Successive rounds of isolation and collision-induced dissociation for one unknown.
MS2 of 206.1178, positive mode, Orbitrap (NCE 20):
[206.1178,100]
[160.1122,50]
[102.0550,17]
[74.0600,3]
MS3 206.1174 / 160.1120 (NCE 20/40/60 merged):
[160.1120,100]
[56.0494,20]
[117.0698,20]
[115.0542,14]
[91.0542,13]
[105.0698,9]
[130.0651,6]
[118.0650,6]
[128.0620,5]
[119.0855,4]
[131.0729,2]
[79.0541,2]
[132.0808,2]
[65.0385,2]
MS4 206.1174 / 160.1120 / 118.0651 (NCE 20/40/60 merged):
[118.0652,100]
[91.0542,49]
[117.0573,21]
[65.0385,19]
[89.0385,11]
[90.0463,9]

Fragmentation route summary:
C12H16NO2+, minus CH2O2 gives C11H14N+, minus C3H6 gives C8H8N+
Adduct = [M+H]+
Formula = C12H15NO2
Smiles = CC(C(=O)O)N1CCc2ccccc2C1
